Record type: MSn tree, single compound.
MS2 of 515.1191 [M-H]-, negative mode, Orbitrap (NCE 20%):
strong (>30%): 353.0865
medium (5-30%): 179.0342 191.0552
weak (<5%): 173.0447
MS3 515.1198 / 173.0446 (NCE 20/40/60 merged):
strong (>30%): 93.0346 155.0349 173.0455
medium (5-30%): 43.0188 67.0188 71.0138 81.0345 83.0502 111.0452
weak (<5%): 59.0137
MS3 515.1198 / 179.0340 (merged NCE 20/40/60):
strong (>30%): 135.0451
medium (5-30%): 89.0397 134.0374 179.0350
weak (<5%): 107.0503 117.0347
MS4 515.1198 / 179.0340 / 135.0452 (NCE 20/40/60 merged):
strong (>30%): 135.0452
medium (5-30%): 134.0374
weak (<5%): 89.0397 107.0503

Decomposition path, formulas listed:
C25H23O12-, minus C18H14O7 gives C7H9O5-
C25H23O12-, minus C16H16O8 gives C9H7O4-, minus CO2 gives C8H7O2-
State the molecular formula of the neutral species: C25H24O12. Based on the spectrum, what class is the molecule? Organooxygen compounds / Alcohols and polyols. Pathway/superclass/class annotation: Shikimates and Phenylpropanoids / Phenylpropanoids (C6-C3) / Cinnamic acids and derivatives. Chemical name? Dicaffeoylquinic acid. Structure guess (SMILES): O=C(C=Cc1ccc(O)c(O)c1)OC1CC(O)(C(=O)O)CC(OC(=O)C=Cc2ccc(O)c(O)c2)C1O. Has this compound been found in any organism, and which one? Ipomoea batatas, Solidago canadensis, Pyrus communis, Phagnalon rupestre, among others.
